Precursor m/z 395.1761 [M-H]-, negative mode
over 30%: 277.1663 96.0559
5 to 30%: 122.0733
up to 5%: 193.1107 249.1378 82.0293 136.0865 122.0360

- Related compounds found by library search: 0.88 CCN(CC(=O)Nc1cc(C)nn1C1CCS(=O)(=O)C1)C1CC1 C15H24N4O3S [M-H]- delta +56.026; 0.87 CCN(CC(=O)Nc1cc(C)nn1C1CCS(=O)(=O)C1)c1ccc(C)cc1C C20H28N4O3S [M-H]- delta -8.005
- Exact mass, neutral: 396.1831
- Candidate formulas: C18H28N4O4S (+0.6 ppm), C22H20N8 (+5.8 ppm), C20H32Cl2F2O (+9.0 ppm); 94 CHNOPSFCl formulas within 10 ppm
- From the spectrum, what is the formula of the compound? C18H28N4O4S
- Parent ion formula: C18H27N4O4S-
- Propose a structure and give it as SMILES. C12(CCC1)COCCN(CC(=O)Nc1cc(C)nn1C1CCS(=O)(=O)C1)C2
- Which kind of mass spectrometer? Bruker timsTOF Pro 2
- Which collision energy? 40 eV
- Collision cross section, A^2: 205.7
